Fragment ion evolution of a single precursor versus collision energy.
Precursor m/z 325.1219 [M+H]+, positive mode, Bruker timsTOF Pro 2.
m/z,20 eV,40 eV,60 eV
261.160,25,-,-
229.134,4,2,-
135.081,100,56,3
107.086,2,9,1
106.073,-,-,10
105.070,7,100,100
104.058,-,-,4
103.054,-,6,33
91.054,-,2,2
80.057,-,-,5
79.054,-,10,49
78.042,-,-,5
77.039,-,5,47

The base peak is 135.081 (C9H11O+) when the collision energy is low and 105.070 (C8H9+) when it is high.
Q: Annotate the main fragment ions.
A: 135.081 C9H11O+; 105.070 C8H9+; 103.054 C8H7+; 79.054 C6H7+; 77.039 C6H5+
Q: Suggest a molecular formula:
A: C15H20N2O4S
Q: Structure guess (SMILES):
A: COc1ccc(C)cc1CS(=O)(=O)Cc1nnc(C(C)C)o1
